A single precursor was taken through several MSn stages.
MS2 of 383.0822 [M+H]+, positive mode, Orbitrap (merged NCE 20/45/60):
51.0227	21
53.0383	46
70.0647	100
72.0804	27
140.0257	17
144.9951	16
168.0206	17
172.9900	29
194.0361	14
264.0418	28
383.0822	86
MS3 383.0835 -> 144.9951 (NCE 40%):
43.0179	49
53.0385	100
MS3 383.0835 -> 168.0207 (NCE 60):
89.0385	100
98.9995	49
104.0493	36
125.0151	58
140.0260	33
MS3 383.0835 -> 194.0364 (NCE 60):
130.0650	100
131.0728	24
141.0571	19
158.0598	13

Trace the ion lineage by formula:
C17H20ClN2O4S+ -(C12H15ClN2O)-> C5H5O3S+
C17H20ClN2O4S+ -(C9H13NO3S)-> C8H7ClNO+
Which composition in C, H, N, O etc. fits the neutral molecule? C17H19ClN2O4S
What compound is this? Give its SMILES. c1(S(=O)(=O)N2CCCC2)cc(C(=O)Nc2cc(Cl)ccc2C)oc1C
